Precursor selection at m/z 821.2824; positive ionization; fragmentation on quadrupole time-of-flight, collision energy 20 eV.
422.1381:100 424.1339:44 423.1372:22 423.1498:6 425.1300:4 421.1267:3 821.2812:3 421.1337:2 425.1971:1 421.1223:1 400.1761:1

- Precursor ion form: [2M+Na]+
- What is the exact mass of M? 399.1462
- What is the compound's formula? C20H22ClN5O2
- Precursor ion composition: C40H44Cl2N10NaO4+
